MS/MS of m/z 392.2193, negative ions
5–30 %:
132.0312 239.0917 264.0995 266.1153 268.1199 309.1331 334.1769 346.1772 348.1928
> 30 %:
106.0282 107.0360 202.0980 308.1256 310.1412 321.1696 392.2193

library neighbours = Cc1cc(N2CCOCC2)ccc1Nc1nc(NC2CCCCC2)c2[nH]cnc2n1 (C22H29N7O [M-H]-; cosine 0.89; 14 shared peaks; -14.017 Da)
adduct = [M-H]-
neutral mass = 393.2277
formula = C21H27N7O
class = Organoheterocyclic compounds > Oxazinanes > Morpholines
name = Reversine
smiles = n1c(Nc2ccc(N3CCOCC3)cc2)nc(NC2CCCCC2)c2[nH]cnc12
instrument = Orbitrap ID-X
collision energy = NCE 60%
